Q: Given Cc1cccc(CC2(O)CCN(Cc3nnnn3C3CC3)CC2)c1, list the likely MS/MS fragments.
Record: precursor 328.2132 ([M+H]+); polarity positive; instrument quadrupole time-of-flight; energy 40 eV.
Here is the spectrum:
HIGH (above 30% of base peak) | 218.1558 [C14H20NO+] / 200.1448 [C14H18N+]
MID (5-30%) | 188.1459 [C13H18N+] / 171.1182 [C13H15+] / 157.1031 [C12H13+] / 146.0974 [C10H12N+] / 143.0856 [C11H11+] / 131.0860 [C10H11+] / 105.0703 [C8H9+] / 82.0660 [C5H8N+]
LOW (below 5%) | 183.1168 [C14H15+] / 156.0965
Ion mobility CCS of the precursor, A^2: 188.2
